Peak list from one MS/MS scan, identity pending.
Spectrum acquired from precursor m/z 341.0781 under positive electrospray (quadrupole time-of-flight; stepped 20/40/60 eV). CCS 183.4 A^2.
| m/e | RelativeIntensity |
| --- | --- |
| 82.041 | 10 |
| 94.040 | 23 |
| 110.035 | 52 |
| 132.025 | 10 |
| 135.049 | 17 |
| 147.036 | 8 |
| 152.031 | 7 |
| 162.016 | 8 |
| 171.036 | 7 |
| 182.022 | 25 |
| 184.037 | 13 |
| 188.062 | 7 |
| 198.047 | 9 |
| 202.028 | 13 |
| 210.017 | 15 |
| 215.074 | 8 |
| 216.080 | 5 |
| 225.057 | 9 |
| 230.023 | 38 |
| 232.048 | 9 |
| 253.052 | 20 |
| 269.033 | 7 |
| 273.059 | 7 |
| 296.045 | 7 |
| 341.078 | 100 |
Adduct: [M+H]+
Formula: C13H8F4N6O
Smiles: O=C(Nc1cn[nH]c1)c1nnn(-c2cccc(F)c2)c1C(F)(F)F
Name: 1-(3-fluorophenyl)-N-(1H-pyrazol-4-yl)-5-(trifluoromethyl)-1H-1,2,3-triazole-4-carboxamide
